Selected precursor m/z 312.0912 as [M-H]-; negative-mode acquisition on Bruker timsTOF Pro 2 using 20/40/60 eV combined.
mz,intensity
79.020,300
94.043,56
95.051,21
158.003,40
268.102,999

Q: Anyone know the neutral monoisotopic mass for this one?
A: 313.0984
Q: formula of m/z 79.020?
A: C5H3O-
Q: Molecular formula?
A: C14H19NO5S
Q: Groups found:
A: carboxylic acid, sulfonamide, pyrrolidine, furan
Q: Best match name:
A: 2,5-dimethyl-4-{octahydrocyclopenta[c]pyrrole-2-sulfonyl}furan-3-carboxylic acid
Q: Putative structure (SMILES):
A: Cc1oc(C)c(S(=O)(=O)N2CC3CCCC3C2)c1C(=O)O
